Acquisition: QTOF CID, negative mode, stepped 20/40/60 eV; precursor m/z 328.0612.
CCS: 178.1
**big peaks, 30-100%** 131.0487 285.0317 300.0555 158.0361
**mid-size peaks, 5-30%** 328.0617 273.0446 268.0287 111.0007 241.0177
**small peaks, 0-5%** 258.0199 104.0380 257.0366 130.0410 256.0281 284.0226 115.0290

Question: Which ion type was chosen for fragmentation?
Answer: [M-H]-
Question: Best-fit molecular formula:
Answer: C15H12ClN5O2
Question: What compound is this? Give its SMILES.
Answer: COc1ccc(Cl)cc1C(=O)Nc1ccc(-n2cnnn2)cc1
